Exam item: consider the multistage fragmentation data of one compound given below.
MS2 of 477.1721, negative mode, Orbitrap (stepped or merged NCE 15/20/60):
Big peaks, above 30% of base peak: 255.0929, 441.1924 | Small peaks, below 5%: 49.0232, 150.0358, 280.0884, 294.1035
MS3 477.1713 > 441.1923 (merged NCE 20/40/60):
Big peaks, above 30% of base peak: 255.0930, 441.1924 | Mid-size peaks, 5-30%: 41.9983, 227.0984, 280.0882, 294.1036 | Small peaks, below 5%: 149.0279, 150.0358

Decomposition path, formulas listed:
C23H27ClFN4O4- -(ClH)-> C23H26FN4O4-
Precursor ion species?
[M+Cl]-
Which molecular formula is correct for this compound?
C23H27FN4O4
Assigned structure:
Cc1[nH]c(C=C2C(=O)Nc3ccc(F)cc32)c(C)c1C(=O)NCC(O)CN1CCOCC1
